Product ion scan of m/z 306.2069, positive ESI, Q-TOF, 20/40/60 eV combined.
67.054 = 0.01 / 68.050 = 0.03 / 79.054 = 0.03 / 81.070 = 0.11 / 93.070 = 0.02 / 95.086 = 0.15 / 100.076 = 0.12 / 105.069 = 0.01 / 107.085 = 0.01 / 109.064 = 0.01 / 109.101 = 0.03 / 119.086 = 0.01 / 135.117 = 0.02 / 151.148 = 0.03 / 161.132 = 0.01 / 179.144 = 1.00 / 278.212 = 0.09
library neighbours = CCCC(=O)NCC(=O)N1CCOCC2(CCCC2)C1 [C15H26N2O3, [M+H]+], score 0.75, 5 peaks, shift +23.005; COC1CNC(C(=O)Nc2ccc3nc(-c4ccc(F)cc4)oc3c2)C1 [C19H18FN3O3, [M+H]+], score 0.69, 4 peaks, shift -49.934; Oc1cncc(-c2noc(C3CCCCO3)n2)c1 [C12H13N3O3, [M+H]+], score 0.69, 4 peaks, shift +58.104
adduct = [M+H-NH3]+
formula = C18H30N2O3
fragments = 278.212 C17H28NO2+; 179.144 C12H19O+; 109.101 C8H13+; 100.076 C5H10NO+; 95.086 C7H11+; 81.070 C6H9+; 68.050 C4H6N+
rdbe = 5
groups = amide; methoxy; pyrrolidine
smiles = COC1CC(C(N)=O)N(C(=O)C=C2CCC(C(C)(C)C)CC2)C1
